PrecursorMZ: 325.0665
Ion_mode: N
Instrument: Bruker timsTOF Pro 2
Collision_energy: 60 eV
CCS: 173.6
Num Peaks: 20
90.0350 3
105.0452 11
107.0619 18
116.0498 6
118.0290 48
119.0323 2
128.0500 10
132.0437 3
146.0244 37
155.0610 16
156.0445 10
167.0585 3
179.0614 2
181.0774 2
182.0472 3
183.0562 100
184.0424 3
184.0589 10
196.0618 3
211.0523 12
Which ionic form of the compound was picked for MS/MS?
[M-H]-
Molecular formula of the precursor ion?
C14H14FN2O4S-
Deduce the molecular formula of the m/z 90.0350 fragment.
C6H4N-
Neutral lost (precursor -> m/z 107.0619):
C8H7FO4S
Which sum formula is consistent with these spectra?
C14H15FN2O4S
Annotated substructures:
methoxy; sulfonamide; benzene ring; pyridine; aryl fluoride
What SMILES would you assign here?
COc1cc(F)c(S(=O)(=O)Nc2cc(C)ccn2)cc1OC
